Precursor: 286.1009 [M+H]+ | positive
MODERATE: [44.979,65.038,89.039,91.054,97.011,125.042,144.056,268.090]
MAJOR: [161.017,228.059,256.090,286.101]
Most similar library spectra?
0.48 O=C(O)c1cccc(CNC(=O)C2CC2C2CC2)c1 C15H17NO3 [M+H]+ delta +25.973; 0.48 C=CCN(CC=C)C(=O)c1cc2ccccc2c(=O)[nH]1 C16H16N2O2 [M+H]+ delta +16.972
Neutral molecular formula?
C15H15N3OS
Candidate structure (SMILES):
c1ccc2c(-c3nc(C4CCOCC4)cs3)n[nH]c2c1
MS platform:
Orbitrap ID-X, MSn scans merged into one pseudo-MS2
Collision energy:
NCE 20/40/45/60 merged
